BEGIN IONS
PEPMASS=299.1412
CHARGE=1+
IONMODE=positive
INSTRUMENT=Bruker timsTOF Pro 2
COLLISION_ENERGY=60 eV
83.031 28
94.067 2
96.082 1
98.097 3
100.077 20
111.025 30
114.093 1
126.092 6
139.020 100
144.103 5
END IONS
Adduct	[M+H]+
Candidate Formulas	C9H23ClN6OS (-1.1 ppm), C14H19FN2O4 (+3.5 ppm), C14H19F5O (-5.6 ppm); 31 CHNOPSFCl formulas within 10 ppm
Formula	C14H19FN2O4
Fragments	139.020 C7H4FO2+, 111.025 C6H4FO+, 83.031 C5H4F+
Rdbe	6
Smiles	C(=O)(NCC(O)CN1CCOCC1)c1cc(F)ccc1O
Name	5-fluoro-2-hydroxy-N-[2-hydroxy-3-(morpholin-4-yl)propyl]benzamide
